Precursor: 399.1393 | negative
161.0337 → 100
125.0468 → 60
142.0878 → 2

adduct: [M+HCOO]-
formula: C15H17F3N6O
precursor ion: C16H18F3N6O3-
fragments: 161.0337 C6H4F3N2-; 125.0468 C4H5N4O-
groups: amide, pyridine, piperidine, imidazole, trifluoromethyl
smiles: NC(=O)c1ncn(C2CCN(c3ccnc(C(F)(F)F)c3)CC2)c1N
instrument: Bruker timsTOF Pro 2
collision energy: 40 eV
ccs: 191.6
